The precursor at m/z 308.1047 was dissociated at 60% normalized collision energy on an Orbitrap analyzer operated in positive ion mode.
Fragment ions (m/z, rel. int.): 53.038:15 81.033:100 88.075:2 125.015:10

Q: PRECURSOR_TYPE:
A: [M+H]+
Q: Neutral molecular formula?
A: C16H18ClNO3
Q: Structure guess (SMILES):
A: COCCN(Cc1ccoc1)C(=O)Cc1ccccc1Cl
